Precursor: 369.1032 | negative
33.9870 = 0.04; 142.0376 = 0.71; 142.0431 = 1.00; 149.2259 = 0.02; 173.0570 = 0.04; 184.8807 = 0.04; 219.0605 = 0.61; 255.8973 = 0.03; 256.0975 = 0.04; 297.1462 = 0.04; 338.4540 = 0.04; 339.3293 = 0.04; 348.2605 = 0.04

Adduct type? [M-H]-. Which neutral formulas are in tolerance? C12H23ClF4N2O2S (0.0 ppm), C18H18N4O3S (+1.4 ppm), C11H21ClFN6O3P (+5.3 ppm); 124 CHNOPSFCl formulas within 10 ppm. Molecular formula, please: C18H18N4O3S. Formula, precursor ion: C18H17N4O3S-. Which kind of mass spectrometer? Bruker timsTOF Pro 2. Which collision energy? 60 eV. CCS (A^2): 191.9.
